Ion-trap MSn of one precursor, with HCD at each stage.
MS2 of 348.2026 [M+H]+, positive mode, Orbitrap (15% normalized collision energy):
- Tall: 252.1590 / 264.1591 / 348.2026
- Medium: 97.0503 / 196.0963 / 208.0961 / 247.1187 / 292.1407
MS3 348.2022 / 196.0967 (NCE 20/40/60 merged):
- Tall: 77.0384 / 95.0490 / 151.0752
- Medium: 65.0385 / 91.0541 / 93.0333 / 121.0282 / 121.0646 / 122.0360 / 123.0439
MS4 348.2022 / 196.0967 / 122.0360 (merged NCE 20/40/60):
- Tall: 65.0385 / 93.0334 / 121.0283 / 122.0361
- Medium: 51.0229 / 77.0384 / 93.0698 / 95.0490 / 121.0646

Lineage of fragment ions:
C17H26N5O3+, minus C7H12N4 gives C10H14NO3+
1. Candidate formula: C17H25N5O3
2. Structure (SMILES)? CCOc1cc(CNc2ncn[nH]2)ccc1OCC(=O)NC(C)(C)C
